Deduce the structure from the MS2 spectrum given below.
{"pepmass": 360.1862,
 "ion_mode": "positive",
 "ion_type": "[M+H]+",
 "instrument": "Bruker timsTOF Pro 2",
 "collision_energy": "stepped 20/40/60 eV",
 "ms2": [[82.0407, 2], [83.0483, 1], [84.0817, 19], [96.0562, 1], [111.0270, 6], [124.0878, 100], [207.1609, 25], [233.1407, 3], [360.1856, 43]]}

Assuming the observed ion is [M+H]+, M is 360.1862 - 1.0073 = 359.1789 Da.
formula_candidates=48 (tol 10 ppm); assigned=C18H25N5OS; error=+2.6 ppm; rdbe=9
Interpreting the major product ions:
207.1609 C11H19N4+, loss of C7H7NOS
124.0878 C6H10N3+, loss of C12H16N2OS
111.0270 C6H7S+, loss of C12H19N5O
84.0817 C5H10N+, loss of C13H16N4OS; tetrahydropyridinium (piperidine type)
Explained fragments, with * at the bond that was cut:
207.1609 *N1CCCCC1c1nnc2n1CCCC2
124.0878 *c1nnc2n1CCCC2
111.0270 *Cc1cc(C)cs1
84.0817 *C1CCCCN1*
Result: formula C18H25N5OS, SMILES n1nc2n(c1C1CCCCN1C(=O)NCc1cc(C)cs1)CCCC2
